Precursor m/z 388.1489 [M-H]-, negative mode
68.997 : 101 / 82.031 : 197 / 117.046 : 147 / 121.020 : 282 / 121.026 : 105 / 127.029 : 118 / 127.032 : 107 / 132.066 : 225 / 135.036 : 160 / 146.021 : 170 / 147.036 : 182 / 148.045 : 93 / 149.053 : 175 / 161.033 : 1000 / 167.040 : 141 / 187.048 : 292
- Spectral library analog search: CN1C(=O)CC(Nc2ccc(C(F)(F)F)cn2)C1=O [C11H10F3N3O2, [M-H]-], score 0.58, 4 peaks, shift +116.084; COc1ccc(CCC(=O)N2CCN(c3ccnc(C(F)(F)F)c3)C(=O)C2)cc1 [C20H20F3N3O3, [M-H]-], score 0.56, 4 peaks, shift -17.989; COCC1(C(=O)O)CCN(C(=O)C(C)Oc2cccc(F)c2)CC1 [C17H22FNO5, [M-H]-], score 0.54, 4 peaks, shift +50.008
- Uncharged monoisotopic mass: 389.1562
- Which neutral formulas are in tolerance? C17H22F3N3O4 (-0.2 ppm), C10H22F3N9O2S (-1.9 ppm), C13H32N3O4PS2 (-2.6 ppm), C21H28NO2PS (-4.3 ppm), C10H22ClF6N7 (+8.3 ppm); 102 CHNOPSFCl formulas within 10 ppm
- Formula: C17H22F3N3O4
- Elemental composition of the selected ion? C17H21F3N3O4-
- Propose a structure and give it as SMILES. COCCN(CC(=O)O)C(=O)C1CCCN(c2ncccc2C(F)(F)F)C1
- What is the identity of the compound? 2-[N-(2-methoxyethyl)-1-{1-[3-(trifluoromethyl)pyridin-2-yl]piperidin-3-yl}formamido]acetic acid
- MS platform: Bruker timsTOF Pro 2
- CE: 60 eV
- Collision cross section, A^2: 188.1
